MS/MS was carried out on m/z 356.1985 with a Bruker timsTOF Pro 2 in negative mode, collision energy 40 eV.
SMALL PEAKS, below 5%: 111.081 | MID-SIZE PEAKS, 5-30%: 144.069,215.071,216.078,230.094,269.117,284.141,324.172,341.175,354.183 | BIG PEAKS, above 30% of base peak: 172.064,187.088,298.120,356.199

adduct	[M-H]-
neutral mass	357.2052
precursor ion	C20H26N3O3-
fragments	341.175 C19H23N3O3-; 324.172 C19H22N3O2-; 298.120 C16H16N3O3-; 284.141 C16H18N3O2-; 230.094 C12H12N3O2-; 216.078 C11H10N3O2-; 187.088 C11H11N2O-; 172.064 C10H8N2O-
formula	C20H27N3O3
rdbe	9
smiles	COc1cccc(-c2nc(C(=O)NCC3(C(O)C(C)C)CC3)c(C)[nH]2)c1
